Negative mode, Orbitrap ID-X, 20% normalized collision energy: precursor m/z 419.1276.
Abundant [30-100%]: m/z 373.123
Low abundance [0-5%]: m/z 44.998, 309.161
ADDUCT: [M+HCOO]-
NEUTRAL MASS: 374.1300
CANDIDATE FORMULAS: C12H17ClF2N10 (-0.1 ppm), C19H22N2O4S (-1.7 ppm), C20H23O5P (+2.9 ppm), C14H25F2O7P (-3.2 ppm), C11H22Cl2F2N8 (-5.0 ppm); 61 CHNOPSFCl formulas within 5 ppm
FORMULA: C19H22N2O4S
NEUTRAL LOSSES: CH2O2 (formic acid from the adduct) to 373.123
SMILES: COc1ccc(-c2cncc(C(=O)NCC3CCS(=O)(=O)CC3)c2)cc1
